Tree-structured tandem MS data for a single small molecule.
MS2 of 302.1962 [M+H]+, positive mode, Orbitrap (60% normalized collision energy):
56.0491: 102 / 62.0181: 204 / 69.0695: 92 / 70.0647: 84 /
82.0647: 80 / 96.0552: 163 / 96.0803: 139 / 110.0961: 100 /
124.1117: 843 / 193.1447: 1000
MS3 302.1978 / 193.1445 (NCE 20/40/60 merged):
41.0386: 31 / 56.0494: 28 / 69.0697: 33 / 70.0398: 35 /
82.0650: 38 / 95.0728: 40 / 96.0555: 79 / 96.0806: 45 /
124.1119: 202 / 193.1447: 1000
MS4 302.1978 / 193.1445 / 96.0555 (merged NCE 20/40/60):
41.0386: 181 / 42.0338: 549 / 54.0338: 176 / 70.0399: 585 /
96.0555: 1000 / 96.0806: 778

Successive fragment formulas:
C16H24N5O+, minus C6H7NO gives C10H17N4+, minus C6H11N gives C4H6N3+
- Which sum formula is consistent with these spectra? C16H23N5O
- Structure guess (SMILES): Cc1cc(OCC2CCN(CCn3nccn3)CC2)ccn1
